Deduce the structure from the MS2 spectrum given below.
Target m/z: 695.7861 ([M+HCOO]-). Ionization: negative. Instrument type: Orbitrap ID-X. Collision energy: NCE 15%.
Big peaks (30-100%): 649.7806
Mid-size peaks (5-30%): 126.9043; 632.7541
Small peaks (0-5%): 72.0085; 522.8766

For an [M+HCOO]- ion, the uncharged species has mass 695.7861 - 44.9982 = 650.7879 Da.
Elemental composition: C15H12I3NO4, -3.3 ppm, RDBE 9.
Reading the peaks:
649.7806 C15H11I3NO4-, loss of formic acid from the adduct (CH2O2)
632.7541 C15H8I3O4-, loss of CH5NO2
522.8766 C15H11I2NO4-, loss of CH2IO2
126.9043 I-, loss of C16H13I2NO6; iodide
72.0085 C2H2NO2-, loss of C14H11I3O4
Portions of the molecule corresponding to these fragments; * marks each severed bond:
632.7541 *C(Cc1cc(I)c(Oc2ccc(O)c(I)c2)c(I)c1)C(=O)O
72.0085 *C(N)C(=O)O
The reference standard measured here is liothyronine, C15H12I3NO4, NC(Cc1cc(I)c(Oc2ccc(O)c(I)c2)c(I)c1)C(=O)O.
Classification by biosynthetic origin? Amino acids and Peptides; Small peptides; Aminoacids
